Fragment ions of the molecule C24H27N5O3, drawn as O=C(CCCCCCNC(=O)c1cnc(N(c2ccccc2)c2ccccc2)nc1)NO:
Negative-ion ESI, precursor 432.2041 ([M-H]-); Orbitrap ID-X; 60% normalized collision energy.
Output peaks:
41.9982 (I=10)  77.0142 (I=5)
95.0248 (I=4)  116.0504 (I=5)
117.0456 (I=25)  143.0614 (I=4)
154.0536 (I=3)  168.0819 (I=100)
264.1140 (I=3)
